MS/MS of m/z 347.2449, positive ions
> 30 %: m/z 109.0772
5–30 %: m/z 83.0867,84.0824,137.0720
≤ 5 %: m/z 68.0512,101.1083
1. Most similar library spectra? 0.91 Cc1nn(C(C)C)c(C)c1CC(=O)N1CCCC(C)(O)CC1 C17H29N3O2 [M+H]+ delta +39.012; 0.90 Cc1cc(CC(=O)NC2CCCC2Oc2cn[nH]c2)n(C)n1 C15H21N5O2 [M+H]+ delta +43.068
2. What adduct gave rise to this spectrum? [M+H]+
3. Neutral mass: 346.2369
4. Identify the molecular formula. C19H30N4O2
5. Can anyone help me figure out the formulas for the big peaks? 137.0720 C7H9N2O+, 109.0772 C6H9N2+, 84.0824 C5H10N+, 83.0867 C6H11+
6. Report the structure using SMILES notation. N(C(=O)C1CCCCC1)C1CCN(C(=O)Cc2c(C)n[nH]c2C)CC1
7. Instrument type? Bruker timsTOF Pro 2
8. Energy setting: 60 eV
9. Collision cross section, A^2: 189.7
